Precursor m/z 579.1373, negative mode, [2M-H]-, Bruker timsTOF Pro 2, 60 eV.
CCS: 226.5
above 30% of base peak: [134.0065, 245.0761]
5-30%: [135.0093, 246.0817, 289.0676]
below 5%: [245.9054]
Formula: C14H14N2O3S
Smiles: O=C(O)C1CCCN(C(=O)c2cnc3ccsc3c2)C1
